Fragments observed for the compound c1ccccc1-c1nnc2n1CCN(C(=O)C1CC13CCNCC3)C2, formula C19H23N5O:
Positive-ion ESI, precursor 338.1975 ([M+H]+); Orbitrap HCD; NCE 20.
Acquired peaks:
MZ	338.197	309.171	201.113	138.091	112.112
INTENSITY	1.00	0.05	0.39	0.03	0.05
annotation	C19H24N5O+	C18H21N4O+	C11H13N4+	C8H12NO+	C7H14N+
